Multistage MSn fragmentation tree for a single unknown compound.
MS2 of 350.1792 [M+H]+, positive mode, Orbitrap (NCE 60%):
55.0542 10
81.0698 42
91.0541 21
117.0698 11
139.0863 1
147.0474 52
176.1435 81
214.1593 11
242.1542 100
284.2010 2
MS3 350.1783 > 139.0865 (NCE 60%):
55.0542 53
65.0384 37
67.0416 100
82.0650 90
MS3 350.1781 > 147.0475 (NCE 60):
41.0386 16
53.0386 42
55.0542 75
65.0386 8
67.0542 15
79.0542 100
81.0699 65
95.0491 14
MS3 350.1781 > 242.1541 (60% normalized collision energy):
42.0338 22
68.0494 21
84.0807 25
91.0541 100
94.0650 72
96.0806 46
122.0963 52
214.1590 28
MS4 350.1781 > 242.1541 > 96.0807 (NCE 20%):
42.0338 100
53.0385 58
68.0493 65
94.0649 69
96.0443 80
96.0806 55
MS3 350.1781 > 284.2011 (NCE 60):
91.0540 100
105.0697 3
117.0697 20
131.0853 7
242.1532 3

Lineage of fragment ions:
C19H28NO3S+ -(C13H17NO)-> C6H11O2S+
C19H28NO3S+ -(C3H8O2S)-> C16H20NO+ -(C10H10O)-> C6H10N+
C19H28NO3S+ -(H2O2S)-> C19H26NO+
Neutral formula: C19H27NO3S. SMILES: O=C(CC1CCCS(=O)(=O)C1)N1CCC(Cc2ccccc2)CC1.
